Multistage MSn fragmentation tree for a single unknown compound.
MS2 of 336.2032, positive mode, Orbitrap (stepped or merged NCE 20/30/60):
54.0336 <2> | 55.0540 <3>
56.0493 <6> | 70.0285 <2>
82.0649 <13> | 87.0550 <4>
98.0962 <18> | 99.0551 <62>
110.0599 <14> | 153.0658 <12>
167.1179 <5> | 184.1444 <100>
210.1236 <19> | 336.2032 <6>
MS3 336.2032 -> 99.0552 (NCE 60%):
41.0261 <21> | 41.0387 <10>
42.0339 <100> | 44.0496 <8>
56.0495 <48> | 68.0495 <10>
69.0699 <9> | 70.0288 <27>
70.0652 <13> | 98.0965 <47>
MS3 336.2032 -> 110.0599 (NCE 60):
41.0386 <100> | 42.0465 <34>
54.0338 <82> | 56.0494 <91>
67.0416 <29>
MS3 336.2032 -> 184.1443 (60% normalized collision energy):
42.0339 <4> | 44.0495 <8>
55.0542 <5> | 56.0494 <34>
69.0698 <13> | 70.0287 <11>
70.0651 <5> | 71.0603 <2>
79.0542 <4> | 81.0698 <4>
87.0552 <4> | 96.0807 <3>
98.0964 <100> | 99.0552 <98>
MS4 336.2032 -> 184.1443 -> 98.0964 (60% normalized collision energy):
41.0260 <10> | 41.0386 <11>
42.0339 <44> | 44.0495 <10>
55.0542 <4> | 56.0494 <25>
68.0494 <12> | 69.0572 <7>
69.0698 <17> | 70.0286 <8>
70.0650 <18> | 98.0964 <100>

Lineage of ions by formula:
C16H26N5O3+ -(C12H19N3O2)-> C4H7N2O+
C16H26N5O3+ -(C10H18N4O2)-> C6H8NO+
C16H26N5O3+ -(C7H8N2O2)-> C9H18N3O+ -(C3H6N2O)-> C6H12N+
Adduct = [M+H]+
Formula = C16H25N5O3
Smiles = CCc1nc(CNC(=O)N2CCC(CN3CCNC3=O)CC2)co1
Name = N-[(2-ethyl-1,3-oxazol-4-yl)methyl]-4-[(2-oxoimidazolidin-1-yl)methyl]piperidine-1-carboxamide
